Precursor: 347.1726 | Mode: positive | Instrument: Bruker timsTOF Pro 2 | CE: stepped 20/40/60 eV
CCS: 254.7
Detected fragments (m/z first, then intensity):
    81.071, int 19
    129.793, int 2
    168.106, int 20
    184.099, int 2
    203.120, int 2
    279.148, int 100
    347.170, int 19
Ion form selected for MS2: [M+H]+
What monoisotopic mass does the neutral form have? 346.1641
Candidate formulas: C18H18N8 (-0.3 ppm), C11H28Cl2N6O2 (+0.7 ppm), C17H22N4O4 (+3.5 ppm), C11H27FN4O5S (-9.5 ppm); 54 CHNOPSFCl formulas within 10 ppm
Formula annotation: C17H22N4O4
Ion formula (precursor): C17H23N4O4+
Write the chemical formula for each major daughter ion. 81.071 C6H9+
Propose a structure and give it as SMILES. Cn1c(C2C(C3CC3)CCN2C(=O)COCc2ccco2)n[nH]c1=O
